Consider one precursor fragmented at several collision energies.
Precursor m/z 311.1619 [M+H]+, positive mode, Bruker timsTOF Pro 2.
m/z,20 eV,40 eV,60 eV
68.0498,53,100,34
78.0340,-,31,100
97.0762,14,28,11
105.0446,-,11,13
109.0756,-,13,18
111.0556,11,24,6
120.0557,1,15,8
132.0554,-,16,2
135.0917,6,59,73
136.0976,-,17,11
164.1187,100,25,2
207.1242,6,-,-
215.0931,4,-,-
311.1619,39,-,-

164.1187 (C9H14N3+) is most intense at low collision energy but is overtaken by 78.0340 (C5H4N+) at high collision energy.
Annotate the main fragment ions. 164.1187 C9H14N3+, 135.0917 C8H11N2+, 132.0554 C7H6N3+, 120.0557 C6H6N3+, 109.0756 C6H9N2+, 105.0446 C6H5N2+, 97.0762 C5H9N2+, 78.0340 C5H4N+
Suggest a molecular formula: C16H18N6O
Best-matching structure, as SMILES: Cc1cc(C)n(C2CN(Cc3nc(-c4ccccn4)no3)C2)n1
